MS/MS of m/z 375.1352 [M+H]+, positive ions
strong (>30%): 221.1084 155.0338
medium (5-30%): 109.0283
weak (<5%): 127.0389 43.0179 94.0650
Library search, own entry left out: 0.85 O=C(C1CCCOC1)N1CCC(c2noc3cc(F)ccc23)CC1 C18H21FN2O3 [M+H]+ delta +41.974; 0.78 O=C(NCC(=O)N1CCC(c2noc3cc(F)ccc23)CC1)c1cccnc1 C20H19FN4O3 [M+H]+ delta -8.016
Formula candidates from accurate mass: C19H19FN2O5 (+0.3 ppm), C9H24Cl2N10S (-1.1 ppm), C16H23ClF4O3 (+2.0 ppm), C15H32ClO2PS2 (+2.5 ppm); 56 CHNOPSFCl formulas within 5 ppm
Composition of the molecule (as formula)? C19H19FN2O5
Determine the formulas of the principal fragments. 221.1084 C12H14FN2O+, 155.0338 C7H7O4+, 109.0283 C6H5O2+
Connectivity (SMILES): O=c1cc(CO)oc(CN2CCC(c3noc4cc(F)ccc34)CC2)c1O
Which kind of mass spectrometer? Orbitrap ID-X
Collision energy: NCE 30
